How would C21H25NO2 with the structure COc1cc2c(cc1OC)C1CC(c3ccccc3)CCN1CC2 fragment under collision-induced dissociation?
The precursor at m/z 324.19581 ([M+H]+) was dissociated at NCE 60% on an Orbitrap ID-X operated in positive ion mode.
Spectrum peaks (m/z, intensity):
> 30 %: 165.09100, 150.06750, 117.06979 | 5–30 %: 105.06977, 133.06478, 91.05409, 56.04942, 177.09115, 191.10654, 134.07251, 68.04936, 308.16471
